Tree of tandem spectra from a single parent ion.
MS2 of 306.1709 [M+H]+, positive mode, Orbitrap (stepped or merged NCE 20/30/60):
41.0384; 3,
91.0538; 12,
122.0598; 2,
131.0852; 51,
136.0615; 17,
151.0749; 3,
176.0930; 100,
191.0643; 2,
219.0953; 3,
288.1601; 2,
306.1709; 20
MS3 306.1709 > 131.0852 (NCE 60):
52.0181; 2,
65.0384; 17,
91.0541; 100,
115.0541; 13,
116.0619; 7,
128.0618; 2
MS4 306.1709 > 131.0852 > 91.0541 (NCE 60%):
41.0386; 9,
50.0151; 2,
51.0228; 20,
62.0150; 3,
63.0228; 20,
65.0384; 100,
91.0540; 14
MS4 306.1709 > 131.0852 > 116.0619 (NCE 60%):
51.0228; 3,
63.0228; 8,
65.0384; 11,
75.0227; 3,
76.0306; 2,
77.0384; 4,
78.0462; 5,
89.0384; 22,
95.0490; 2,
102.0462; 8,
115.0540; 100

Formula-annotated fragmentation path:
C18H20N5+ -(C8H9N5)-> C10H11+ -(C3H4)-> C7H7+
C18H20N5+ -(C8H9N5)-> C10H11+ -(CH3)-> C9H8+
{"formula": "C18H19N5", "smiles": "c1ccc2c(c1)CCCC2Nc1ncnc2c1ncn2C1CC1", "name": "9-cyclopropyl-N-(1,2,3,4-tetrahydronaphthalen-1-yl)-9H-purin-6-amine"}
